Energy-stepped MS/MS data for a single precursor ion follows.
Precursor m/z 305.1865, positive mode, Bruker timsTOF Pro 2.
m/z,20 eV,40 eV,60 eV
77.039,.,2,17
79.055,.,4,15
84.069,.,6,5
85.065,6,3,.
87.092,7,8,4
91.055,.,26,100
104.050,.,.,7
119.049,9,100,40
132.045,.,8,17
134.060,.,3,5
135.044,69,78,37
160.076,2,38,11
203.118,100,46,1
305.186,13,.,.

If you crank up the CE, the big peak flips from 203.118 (C12H15N2O+) to 91.055 (C7H7+).
ADDUCT: [M+H]+
FORMULA: C17H24N2O3
SMILES: O=C(c1ccccc1COC1CCOCC1)N1CCNCC1
